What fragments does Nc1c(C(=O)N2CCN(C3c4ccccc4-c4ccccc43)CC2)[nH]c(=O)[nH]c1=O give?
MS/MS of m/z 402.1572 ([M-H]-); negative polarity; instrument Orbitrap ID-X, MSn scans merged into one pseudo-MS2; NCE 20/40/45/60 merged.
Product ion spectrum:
#mz,I,Ion
41.998,0.21,CNO-
82.017,0.20,C3H2N2O-
83.025,0.14,C3H3N2O-
126.031,0.14,C4H4N3O2-
138.031,0.14,C5H4N3O2-
139.039,0.18,C5H5N3O2-
152.010,0.05,C5H2N3O3-
152.046,0.05,C6H6N3O2-
154.062,0.06,C6H8N3O2-
181.036,0.05,C6H5N4O3-
182.044,0.11,C6H6N4O3-
192.081,0.04,C14H10N-
359.151,0.13,C21H19N4O2-
402.157,1.00,C22H20N5O3-
